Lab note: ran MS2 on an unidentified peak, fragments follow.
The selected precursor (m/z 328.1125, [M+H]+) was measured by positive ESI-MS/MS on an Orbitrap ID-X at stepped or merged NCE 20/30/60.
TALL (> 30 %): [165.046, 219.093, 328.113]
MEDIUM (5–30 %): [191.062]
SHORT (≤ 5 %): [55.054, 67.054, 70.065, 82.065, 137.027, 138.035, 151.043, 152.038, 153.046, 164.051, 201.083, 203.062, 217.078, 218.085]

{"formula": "C14H18FN3O3S", "smiles": "CN(C1CCN(c2nc3ccc(F)cc3o2)CC1)S(C)(=O)=O", "name": "N-[1-(6-fluoro-1,3-benzoxazol-2-yl)piperidin-4-yl]-N-methylmethanesulfonamide"}
